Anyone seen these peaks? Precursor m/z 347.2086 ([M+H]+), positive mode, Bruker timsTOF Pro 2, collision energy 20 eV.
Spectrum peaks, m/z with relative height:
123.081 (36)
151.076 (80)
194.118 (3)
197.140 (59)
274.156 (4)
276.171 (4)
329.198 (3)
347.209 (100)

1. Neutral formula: C18H26N4O3
2. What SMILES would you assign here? Cc1cc(C(C)C(=O)N2CCOC(c3nc(C(C)C)n[nH]3)C2)c(C)o1
